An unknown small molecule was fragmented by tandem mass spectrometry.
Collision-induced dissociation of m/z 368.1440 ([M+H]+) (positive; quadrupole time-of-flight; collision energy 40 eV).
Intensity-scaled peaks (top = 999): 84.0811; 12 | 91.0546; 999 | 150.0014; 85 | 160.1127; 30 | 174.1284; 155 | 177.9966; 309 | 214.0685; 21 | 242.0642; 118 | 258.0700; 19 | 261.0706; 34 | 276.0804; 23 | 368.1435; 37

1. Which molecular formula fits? C20H21N3O2S
2. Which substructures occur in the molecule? amide, tertiary amine, benzene ring, pyrrolidine, furan, thiazole
3. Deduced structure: O=C(NCC1CCCN1Cc1ccccc1)c1cnc(-c2ccco2)s1
4. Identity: N-[(1-benzylpyrrolidin-2-yl)methyl]-2-(furan-2-yl)-1,3-thiazole-5-carboxamide
